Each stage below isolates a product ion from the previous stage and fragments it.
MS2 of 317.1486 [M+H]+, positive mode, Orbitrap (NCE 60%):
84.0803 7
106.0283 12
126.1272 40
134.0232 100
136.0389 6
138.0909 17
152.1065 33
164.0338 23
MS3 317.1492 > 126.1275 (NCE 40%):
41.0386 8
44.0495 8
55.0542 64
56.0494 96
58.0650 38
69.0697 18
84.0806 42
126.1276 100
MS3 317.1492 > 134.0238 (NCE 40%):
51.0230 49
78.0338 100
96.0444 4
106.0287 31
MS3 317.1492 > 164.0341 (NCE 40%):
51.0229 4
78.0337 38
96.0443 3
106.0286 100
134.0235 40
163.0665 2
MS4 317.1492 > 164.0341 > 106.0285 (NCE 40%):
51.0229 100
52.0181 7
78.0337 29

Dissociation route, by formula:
C17H21N2O4+ -(C9H5NO4)-> C8H16N+
C17H21N2O4+ -(C10H17NO2)-> C7H4NO2+
C17H21N2O4+ -(C9H15NO)-> C8H6NO3+ -(C2H2O2)-> C6H4NO+
1. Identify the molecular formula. C17H20N2O4
2. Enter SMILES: CC1CCN(C2CC(=O)N(c3ccc4c(c3)OCO4)C2=O)CC1
